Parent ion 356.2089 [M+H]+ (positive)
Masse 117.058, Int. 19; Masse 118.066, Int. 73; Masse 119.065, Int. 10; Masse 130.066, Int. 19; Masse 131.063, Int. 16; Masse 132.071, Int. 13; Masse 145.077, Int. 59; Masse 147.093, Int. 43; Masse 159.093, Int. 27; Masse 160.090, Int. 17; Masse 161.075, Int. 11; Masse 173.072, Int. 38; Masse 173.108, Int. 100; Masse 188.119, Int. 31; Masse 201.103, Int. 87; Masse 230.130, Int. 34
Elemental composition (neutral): C19H25N5O2
Major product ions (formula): 201.103 C12H13N2O+; 173.108 C11H13N2+; 118.066 C8H8N+
What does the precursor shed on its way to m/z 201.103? C7H13N3O
Enter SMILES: CC(C)(C)c1noc(CNC2CC(=O)N(C3CC3)C2c2cccnc2)n1
Instrument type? Bruker timsTOF Pro 2
Energy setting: 40 eV
CCS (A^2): 189.3
